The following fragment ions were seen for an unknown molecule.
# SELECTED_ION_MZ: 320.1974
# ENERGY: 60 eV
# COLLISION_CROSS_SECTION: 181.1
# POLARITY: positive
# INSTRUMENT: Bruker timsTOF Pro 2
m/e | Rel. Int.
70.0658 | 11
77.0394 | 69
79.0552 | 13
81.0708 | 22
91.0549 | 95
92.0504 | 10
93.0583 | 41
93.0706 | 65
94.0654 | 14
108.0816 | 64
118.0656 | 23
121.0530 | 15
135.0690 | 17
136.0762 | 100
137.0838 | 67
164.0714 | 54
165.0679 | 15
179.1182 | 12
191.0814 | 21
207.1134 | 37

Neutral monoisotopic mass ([M+H]+): 320.1974 - 1.0073 = 319.1901 Da
Even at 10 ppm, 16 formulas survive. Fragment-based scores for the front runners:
C10H25N9OS -0.5 ppm, 97%
C17H25N3O3 +1.7 ppm, 100%
C10H22FN9O2 +6.5 ppm, 88%
C15H24F3N3O +9.3 ppm, 88%
Preferred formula C17H25N3O3 -- +1.7 ppm, RDBE 7, strongest fragment support.
Going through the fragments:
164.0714 C9H10NO2+, loss of C8H16N2O
137.0838 C8H11NO+, loss of C9H15N2O2
136.0762 C8H10NO+, loss of C9H16N2O2
108.0816 C7H10N+, loss of C10H16N2O3
93.0706 C7H9+, loss of C10H17N3O3
93.0583 C6H7N+, loss of C11H19N2O3
77.0394 C6H5+, loss of C11H21N3O3
Match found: C17H25N3O3 / CC(C)CC1C(=O)NCCN1C(=O)c1cc(C(C)C)[nH]c(=O)c1
